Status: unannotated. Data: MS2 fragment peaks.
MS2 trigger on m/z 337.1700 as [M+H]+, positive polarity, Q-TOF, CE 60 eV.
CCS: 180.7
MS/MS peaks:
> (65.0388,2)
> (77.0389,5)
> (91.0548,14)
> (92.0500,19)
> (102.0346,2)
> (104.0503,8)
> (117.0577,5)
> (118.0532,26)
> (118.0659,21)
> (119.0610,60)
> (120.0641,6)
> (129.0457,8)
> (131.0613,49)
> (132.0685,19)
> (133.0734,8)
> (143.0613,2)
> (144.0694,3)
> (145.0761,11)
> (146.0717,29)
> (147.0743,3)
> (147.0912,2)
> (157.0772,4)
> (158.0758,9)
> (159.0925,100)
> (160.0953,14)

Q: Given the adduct [M+H]+, what is the neutral mass? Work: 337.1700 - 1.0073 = 336.1627 Da.
Elemental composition C16H24N4O2S (+2.2 ppm, RDBE 7), picked from 43 formulas within 10 ppm.
Taking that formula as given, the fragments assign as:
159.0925 C10H11N2+, loss of C6H14N2O2S
157.0772 C10H9N2+, loss of C6H16N2O2S
146.0717 C8H8N3+, loss of C8H17NO2S
145.0761 C9H9N2+, loss of C7H16N2O2S
131.0613 C8H7N2+, loss of C8H18N2O2S
129.0457 C8H5N2+, loss of C8H20N2O2S
119.0610 C7H7N2+, loss of C9H18N2O2S
118.0532 C7H6N2+, loss of C9H19N2O2S
77.0389 C6H5+, loss of C10H20N4O2S; phenyl
Fragmentation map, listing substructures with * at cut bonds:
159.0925 *Cc1nc2ccccc2n1CC
157.0772 *Cc1nc2ccccc2n1CC
146.0717 *NCc1nc2ccccc2n1*
145.0761 *c1nc2ccccc2n1CC
Pretty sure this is (1-cyclopropylethyl)({[(1-ethyl-1H-1,3-benzodiazol-2-yl)methyl]sulfamoyl})methylamine, C16H24N4O2S, SMILES CCn1c(CNS(=O)(=O)N(C)C(C)C2CC2)nc2ccccc21.
